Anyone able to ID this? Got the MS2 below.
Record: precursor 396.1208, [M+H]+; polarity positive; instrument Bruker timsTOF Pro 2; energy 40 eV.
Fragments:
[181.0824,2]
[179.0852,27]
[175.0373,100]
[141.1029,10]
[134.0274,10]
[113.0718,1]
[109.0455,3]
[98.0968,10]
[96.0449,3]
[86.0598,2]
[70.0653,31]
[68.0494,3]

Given [M+H]+, one obtains M = 396.1208 - 1.0073 = 395.1135 Da.
Accurate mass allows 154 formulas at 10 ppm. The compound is C15H20F3N3O4S (+2.2 ppm, 6 rings plus double bonds).
MS2 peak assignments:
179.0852 C6H15N2O2S+, loss of C9H6F3NO2
175.0373 C8H6F3O+, loss of C7H15N3O3S
134.0274 C4H8NO2S+, loss of C11H13F3N2O2
70.0653 C4H8N+, loss of C11H13F3N2O4S; pyrrolinium (proline/pyrrolidine immonium)
Compound: CCNS(=O)(=O)C1CCN(C(=O)NCc2ccc(OC(F)(F)F)cc2)C1; Formula: C15H20F3N3O4S
